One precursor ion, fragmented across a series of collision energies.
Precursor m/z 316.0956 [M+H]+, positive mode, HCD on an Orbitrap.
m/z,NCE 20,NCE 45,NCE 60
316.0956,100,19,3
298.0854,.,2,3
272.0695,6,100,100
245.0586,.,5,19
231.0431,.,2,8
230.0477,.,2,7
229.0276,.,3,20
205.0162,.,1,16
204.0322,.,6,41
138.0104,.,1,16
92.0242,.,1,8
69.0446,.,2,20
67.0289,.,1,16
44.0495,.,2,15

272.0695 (C13H11ClN5+) becomes the base peak at high energy, while 316.0956 (C15H15ClN5O+) holds that role at low energy.
{"formula": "C15H14ClN5O", "smiles": "N#Cc1c(N)nc(N2CCOCC2)nc1-c1ccc(Cl)cc1"}
